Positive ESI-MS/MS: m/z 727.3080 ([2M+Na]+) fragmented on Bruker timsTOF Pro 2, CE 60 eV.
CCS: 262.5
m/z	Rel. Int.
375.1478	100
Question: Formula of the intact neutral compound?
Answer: C21H21FN2O2
